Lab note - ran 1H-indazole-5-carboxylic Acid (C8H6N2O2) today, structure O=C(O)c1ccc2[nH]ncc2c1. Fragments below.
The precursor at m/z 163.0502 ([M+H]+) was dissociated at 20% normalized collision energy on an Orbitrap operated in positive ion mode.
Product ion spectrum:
    ion at 92.049, 7
    ion at 119.060, 43 <C7H7N2+>
    ion at 145.040, 3 <C8H5N2O+>
    ion at 163.050, 100 <C8H7N2O2+>
